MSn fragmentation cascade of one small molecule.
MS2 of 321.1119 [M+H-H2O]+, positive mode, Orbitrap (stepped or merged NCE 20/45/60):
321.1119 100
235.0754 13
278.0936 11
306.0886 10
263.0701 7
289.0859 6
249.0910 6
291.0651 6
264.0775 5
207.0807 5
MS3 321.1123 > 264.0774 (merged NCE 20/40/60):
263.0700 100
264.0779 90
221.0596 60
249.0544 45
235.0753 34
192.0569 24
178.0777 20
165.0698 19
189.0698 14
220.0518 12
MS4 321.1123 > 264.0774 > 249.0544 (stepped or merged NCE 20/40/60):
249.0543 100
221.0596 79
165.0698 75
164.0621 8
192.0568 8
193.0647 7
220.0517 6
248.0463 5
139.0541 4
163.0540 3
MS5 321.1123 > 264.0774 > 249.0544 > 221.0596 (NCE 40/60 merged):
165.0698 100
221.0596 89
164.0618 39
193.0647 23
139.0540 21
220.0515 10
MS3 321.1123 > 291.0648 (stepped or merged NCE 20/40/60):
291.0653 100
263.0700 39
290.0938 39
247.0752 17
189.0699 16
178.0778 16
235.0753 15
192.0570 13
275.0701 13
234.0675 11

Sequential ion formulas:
C20H17O4+ -(C3H5O)-> C17H12O3+ -(CH3)-> C16H9O3+ -(CO)-> C15H9O2+
C20H17O4+ -(C2H6)-> C18H11O4+
{"formula": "C20H18O5", "class": "Benzofurans", "smiles": "c1c(C(O)c2c(C)oc3ccc(OC)cc23)oc2ccc(OC)cc12"}
